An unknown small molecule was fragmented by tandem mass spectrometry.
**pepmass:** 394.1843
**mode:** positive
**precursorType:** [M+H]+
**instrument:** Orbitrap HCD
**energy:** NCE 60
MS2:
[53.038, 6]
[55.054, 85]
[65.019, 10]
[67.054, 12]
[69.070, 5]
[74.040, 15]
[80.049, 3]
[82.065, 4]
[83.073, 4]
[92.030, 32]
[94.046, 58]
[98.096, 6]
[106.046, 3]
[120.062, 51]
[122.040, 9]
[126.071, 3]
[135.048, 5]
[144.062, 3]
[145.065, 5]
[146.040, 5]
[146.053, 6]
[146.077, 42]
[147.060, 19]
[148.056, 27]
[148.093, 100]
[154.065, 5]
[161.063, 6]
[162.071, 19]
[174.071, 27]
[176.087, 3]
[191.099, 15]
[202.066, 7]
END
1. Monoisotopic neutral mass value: 393.1776
2. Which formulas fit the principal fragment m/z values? 191.099 C8H13F2N2O+; 148.093 C7H12F2N+; 146.077 C7H10F2N+; 120.062 C5H8F2N+; 94.046 C3H6F2N+; 92.030 C3H4F2N+; 74.040 C3H5FN+; 55.054 C4H7+
3. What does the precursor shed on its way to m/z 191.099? C11H10FN3
4. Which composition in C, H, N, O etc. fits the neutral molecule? C19H22F3N5O
5. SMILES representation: c1(-n2nnc(C(=O)NC3CCN(CC(F)F)CC3)c2C2CC2)ccc(F)cc1
